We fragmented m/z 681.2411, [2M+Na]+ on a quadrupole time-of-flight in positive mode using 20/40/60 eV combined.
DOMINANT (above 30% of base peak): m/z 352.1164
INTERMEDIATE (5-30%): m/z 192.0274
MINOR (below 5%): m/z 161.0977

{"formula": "C18H19NO5", "name": "5-{[(4S)-7,8-dimethyl-3,4-dihydro-2H-1-benzopyran-4-yl]carbamoyl}-3-methylfuran-2-carboxylic acid", "smiles": "Cc1cc(C(=O)NC2CCOc3c2ccc(C)c3C)oc1C(=O)O"}
